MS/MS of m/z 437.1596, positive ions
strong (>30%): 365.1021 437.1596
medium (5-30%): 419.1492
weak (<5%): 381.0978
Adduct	[M+H]+
Formula	C25H24O7
Fragments	419.1492 C25H23O6+; 381.0978 C21H17O7+; 365.1021 C21H17O6+
Class	Phenylpropanoids and polyketides > Isoflavonoids > Isoflavans
Np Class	Shikimates and Phenylpropanoids; Isoflavonoids
Groups	ketone, phenol, alcohol, benzene ring, prenyl
Name	Erysenegalensein J
Smiles	CC(C)=CCc1c2c(c(O)c3c1OC1Oc4cc(O)ccc4C1(O)C3=O)C=CC(C)(C)O2
Instrument	Orbitrap ID-X
Collision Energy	20% (normalized)
